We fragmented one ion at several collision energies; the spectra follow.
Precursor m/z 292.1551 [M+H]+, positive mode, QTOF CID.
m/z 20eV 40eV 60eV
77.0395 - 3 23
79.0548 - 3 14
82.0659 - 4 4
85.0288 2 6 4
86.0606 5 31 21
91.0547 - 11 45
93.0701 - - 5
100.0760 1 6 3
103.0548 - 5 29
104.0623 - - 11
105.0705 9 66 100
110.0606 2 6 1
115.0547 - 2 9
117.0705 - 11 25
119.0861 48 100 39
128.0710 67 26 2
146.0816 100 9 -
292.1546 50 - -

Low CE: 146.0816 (C6H12NO3+) most intense. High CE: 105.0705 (C8H9+) most intense.
- Peak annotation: 146.0816 C6H12NO3+; 128.0710 C6H10NO2+; 119.0861 C9H11+; 117.0705 C9H9+; 105.0705 C8H9+; 104.0623 C8H8+; 103.0548 C8H7+; 91.0547 C7H7+
- Elemental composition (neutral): C16H21NO4
- Tentative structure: Cc1cccc(CCC(=O)N2CCOC(CC(=O)O)C2)c1
